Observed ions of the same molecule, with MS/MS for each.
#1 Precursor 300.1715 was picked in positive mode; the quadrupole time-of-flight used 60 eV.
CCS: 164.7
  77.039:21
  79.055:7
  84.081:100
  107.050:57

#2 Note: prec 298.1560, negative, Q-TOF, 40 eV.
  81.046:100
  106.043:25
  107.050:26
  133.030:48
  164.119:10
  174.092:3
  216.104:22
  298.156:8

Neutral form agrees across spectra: 299.1642 from 300.1715 as [M+H]+; 299.1633 from 298.1560 as [M-H]-.
FORMULA: C17H21N3O2
FRAGMENTS: from the [M-H]- precursor, 216.104 C13H14NO2-, 164.119 C9H14N3-, 133.030 C8H5O2-, 107.050 C7H7O-, 81.046 C4H5N2-
SMILES: Cc1cnn(C2CCCN(C(=O)Cc3cccc(O)c3)C2)c1
